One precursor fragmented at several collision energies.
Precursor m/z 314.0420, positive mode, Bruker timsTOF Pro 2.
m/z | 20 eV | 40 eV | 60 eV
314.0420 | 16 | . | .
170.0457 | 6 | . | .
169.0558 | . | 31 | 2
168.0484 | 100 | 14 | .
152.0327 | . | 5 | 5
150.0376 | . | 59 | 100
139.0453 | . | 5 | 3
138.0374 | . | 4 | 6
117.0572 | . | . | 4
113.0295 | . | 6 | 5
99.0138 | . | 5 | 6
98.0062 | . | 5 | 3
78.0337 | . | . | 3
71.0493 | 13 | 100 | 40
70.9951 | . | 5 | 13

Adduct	[M+H]+
Fragments	169.0558 C8H11NOS+; 150.0376 C8H8NS+; 71.0493 C4H7O+
Formula	C14H13ClFNO2S
Smiles	Fc1c(Cl)cccc1OCc1csc(C2CCCO2)n1
